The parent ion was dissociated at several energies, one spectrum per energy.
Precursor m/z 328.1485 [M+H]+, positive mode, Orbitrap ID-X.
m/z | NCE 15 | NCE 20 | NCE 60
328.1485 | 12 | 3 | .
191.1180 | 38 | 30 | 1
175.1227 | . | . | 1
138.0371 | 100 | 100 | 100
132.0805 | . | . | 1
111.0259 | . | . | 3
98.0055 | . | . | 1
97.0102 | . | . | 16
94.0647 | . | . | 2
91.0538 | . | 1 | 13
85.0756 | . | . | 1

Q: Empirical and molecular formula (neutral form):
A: C18H21N3OS
Q: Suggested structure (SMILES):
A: c12nc(CN3CCN(Cc4ccccc4)C(=O)C3)sc1CCC2
